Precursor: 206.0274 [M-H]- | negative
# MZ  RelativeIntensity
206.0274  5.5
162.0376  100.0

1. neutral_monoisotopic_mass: 207.0354
2. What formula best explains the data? C10H9NO2S
3. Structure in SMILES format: Cc1ccnc2sc(C(=O)O)c(C)c12
4. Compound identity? 3,4-dimethylthieno[2,3-b]pyridine-2-carboxylic acid
5. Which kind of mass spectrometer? Orbitrap ID-X
6. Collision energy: NCE 20
